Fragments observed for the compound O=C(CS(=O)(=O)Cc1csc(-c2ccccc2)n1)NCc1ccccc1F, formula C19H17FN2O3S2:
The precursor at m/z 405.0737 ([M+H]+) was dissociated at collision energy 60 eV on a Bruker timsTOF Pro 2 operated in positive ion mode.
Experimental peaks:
mz,height,Ion
70.995,100,
72.991,7,
77.039,5,C6H5+
83.030,5,
104.050,99,
109.046,50,C7H6F+
130.066,3,
146.053,2,
147.027,8,
174.038,66,
176.034,4,
188.053,4,C8H11FNOS+
Collision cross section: 188.9
